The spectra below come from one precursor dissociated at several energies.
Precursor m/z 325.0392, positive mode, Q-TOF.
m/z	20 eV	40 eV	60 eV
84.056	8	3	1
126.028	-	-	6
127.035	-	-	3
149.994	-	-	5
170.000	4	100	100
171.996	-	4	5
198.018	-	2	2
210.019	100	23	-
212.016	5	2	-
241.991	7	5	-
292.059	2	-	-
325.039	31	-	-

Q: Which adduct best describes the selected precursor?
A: [M+H]+
Q: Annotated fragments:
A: 210.019 C10H6F2NS+
Q: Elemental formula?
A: C13H10F2N4S2
Q: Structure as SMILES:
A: n1(C)cnnc1SCc1nc(-c2c(F)cccc2F)cs1
